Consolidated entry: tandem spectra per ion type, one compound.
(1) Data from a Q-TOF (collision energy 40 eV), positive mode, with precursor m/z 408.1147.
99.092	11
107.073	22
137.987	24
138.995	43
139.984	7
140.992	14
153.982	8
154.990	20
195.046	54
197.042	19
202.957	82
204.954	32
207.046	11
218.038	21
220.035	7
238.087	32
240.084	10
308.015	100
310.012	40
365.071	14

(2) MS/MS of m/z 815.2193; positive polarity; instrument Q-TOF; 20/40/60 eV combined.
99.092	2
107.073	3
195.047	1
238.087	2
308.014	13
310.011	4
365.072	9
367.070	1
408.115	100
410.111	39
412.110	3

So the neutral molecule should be 407.1074 from 408.1147 as [M+H]+, 407.1060 from 815.2193 as [2M+H]+.
{"formula": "C19H22ClN3O3S", "fragments": "from the [2M+H]+ precursor, 408.115 C19H23ClN3O3S+, 365.072 C17H18ClN2O3S+, 107.073 C7H9N+", "smiles": "CN1CCN(C(=O)c2cc(S(=O)(=O)N(C)c3ccccc3)ccc2Cl)CC1"}
